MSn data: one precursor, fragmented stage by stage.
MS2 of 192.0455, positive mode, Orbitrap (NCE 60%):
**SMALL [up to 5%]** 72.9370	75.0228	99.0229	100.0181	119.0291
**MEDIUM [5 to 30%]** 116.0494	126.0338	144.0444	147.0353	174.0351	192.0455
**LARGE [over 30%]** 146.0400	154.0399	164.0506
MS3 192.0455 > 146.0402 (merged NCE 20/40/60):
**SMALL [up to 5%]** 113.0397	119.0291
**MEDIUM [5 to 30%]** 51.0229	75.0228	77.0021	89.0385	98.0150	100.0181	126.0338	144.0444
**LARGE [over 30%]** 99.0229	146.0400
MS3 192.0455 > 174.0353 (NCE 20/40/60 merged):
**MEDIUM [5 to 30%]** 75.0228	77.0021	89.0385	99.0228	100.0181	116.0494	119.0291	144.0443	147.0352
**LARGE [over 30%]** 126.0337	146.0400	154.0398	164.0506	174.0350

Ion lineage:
C10H7FNO2+ -(CH2O2)-> C9H5FN+
C10H7FNO2+ -(H2O)-> C10H5FNO+
{"adduct": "[M+H]+", "formula": "C10H6FNO2", "name": "6-Fluoroquinoline-8-carboxylic acid", "smiles": "O=C(O)c1cc(F)cc2cccnc12"}
